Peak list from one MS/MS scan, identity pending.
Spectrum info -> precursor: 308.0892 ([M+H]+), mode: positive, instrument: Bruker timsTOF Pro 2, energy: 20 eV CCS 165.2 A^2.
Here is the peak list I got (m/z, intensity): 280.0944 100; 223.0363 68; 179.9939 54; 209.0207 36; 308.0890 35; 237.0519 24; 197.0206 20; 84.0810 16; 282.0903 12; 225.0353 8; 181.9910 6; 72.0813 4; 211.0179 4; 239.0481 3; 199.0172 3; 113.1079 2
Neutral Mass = 307.0813
Precursor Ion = C14H18N3OS2+
Fragments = 280.0944 C13H18N3S2+; 237.0519 C11H13N2S2+; 223.0363 C10H11N2S2+; 209.0207 C9H9N2S2+; 197.0206 C8H9N2S2+; 179.9939 C8H6NS2+; 84.0810 C5H10N+; 72.0813 C4H10N+
Neutral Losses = CO (carbon monoxide) to 280.0944
Formula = C14H17N3OS2
Rdbe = 8
Groups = lactam; tertiary amine; thiophene; thiazole
Smiles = CC1C(=O)NCCCN1Cc1csc(-c2ccsc2)n1
